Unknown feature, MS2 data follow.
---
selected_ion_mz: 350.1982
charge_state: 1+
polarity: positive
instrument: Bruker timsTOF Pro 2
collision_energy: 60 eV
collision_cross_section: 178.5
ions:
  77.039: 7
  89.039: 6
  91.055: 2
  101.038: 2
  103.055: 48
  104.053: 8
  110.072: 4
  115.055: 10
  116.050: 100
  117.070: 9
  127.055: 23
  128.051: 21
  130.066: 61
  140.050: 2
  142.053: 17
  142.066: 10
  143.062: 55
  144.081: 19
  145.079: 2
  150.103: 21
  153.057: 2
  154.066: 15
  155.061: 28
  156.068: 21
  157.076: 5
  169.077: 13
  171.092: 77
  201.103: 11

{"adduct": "[M+H]+", "formula": "C20H23N5O", "groups": "tertiary amine, nitrile, benzene ring, morpholine", "smiles": "N#Cc1cccc(C2CN(Cc3nnc(C4CC4)n3C3CC3)CCO2)c1"}
